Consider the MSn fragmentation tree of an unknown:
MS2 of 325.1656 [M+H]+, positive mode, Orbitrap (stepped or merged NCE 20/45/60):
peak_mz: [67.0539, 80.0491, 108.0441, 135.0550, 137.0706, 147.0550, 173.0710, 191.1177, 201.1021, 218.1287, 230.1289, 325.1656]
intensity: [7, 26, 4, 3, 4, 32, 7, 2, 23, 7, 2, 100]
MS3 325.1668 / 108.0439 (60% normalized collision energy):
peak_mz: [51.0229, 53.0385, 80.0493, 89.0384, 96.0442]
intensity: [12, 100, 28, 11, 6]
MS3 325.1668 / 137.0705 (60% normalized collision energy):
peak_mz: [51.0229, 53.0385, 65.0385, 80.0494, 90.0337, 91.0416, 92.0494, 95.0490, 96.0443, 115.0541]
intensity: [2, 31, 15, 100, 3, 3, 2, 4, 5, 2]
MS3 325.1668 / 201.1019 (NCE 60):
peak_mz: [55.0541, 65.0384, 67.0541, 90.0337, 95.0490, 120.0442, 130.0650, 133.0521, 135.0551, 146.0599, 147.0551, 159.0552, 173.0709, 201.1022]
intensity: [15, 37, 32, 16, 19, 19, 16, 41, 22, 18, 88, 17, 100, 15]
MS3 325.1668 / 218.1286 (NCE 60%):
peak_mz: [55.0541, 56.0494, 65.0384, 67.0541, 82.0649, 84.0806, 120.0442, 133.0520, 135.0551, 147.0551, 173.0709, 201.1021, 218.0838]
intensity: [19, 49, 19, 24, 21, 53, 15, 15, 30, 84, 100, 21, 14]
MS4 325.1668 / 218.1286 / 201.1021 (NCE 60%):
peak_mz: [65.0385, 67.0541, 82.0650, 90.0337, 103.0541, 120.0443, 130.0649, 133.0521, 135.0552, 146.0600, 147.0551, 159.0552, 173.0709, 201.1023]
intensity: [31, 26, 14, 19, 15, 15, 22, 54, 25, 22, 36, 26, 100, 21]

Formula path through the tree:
C18H21N4O2+, minus C12H15N3O gives C6H6NO+
C18H21N4O2+, minus C11H12N2O gives C7H9N2O+
C18H21N4O2+, minus C6H8N2O gives C12H13N2O+
C18H21N4O2+, minus C6H5NO gives C12H16N3O+, minus H3N gives C12H13N2O+
Top-ranked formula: C18H20N4O2. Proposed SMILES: O=C(Cn1cccc1)NCC1CCCN1c1nc2ccccc2o1.
